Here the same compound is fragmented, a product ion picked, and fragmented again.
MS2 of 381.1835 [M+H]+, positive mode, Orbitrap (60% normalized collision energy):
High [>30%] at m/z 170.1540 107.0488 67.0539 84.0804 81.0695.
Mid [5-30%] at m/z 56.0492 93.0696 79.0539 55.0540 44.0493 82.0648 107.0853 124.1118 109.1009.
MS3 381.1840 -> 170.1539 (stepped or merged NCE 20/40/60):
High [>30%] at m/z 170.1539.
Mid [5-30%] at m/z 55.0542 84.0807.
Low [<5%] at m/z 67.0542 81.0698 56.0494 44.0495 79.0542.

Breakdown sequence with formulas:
C19H29N2O4S+ -(C9H9NO3S)-> C10H20NO+
1. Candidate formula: C19H28N2O4S
2. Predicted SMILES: CS(=O)(=O)c1ccc(CNC(=O)N2CCC(C3CCOCC3)CC2)cc1
